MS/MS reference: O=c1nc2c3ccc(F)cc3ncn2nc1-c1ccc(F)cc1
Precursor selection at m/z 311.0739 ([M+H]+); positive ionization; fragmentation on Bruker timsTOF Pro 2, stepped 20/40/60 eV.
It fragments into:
faint, <5% | 74.017 75.024
moderate, 5-30% | 95.030 190.043 120.025 122.041 100.019
intense, >30% | 311.075 147.036
Collision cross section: 163.5
